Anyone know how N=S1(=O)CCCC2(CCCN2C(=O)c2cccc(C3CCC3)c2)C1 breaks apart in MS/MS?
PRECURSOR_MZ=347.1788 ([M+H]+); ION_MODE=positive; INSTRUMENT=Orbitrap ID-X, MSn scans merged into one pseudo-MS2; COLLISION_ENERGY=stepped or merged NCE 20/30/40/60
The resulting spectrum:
    103.054 = 0.143 = C8H7+
    131.049 = 0.729 = C9H7O+
    159.080 = 0.224 = C11H11O+
    212.107 = 0.288 = C14H14NO+
    240.138 = 0.336 = C16H18NO+
    254.154 = 0.563 = C17H20NO+
    282.185 = 1.000 = C19H24NO+
    347.179 = 0.505 = C19H27N2O2S+
